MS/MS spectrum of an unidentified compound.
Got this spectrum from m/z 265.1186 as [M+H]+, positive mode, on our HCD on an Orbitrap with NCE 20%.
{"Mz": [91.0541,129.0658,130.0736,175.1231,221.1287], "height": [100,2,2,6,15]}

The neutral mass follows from [M+H]+ as 265.1186 - 1.0073 = 264.1113 Da.
There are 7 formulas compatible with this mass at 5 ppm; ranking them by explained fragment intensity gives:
C13H16N2O4 +1.2 ppm, 100%
C14H12N6 -3.9 ppm, 81%
C16H15F3 -4.8 ppm, 81%
Unlike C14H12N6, C13H16N2O4 can explain m/z 221.1287, namely as C12H17N2O2+.
Preferred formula C13H16N2O4 -- +1.2 ppm, RDBE 7, strongest fragment support.
Peak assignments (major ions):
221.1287 C12H17N2O2+, loss of carbon dioxide (CO2)
175.1231 C11H15N2+, loss of C2H2O4
91.0541 C7H7+, loss of C6H10N2O4; benzyl/tropylium
Rough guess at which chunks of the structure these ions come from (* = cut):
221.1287 *C1CCCN(C(=O)OCc2ccccc2)N1
91.0541 *Cc1ccccc1
Final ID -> O=C(O)C1CCCN(C(=O)OCc2ccccc2)N1 | C13H16N2O4
